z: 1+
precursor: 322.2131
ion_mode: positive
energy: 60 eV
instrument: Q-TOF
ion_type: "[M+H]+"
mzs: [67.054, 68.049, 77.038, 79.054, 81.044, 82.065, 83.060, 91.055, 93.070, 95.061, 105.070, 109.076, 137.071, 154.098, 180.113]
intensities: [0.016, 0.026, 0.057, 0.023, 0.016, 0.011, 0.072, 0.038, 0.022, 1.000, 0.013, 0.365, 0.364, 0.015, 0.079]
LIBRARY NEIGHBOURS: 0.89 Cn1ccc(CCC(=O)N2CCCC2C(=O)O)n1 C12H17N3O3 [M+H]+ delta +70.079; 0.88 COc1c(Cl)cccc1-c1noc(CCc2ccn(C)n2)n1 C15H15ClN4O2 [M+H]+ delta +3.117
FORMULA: C17H27N3O3
FRAGMENTS: 137.071 C7H9N2O+, 109.076 C6H9N2+, 95.061 C5H7N2+
SMILES: CCOC1CC(NC(=O)CCc2cncn2C)C12CCOCC2
NAME: N-{3-ethoxy-7-oxaspiro[3.5]nonan-1-yl}-3-(1-methyl-1H-imidazol-5-yl)propanamide
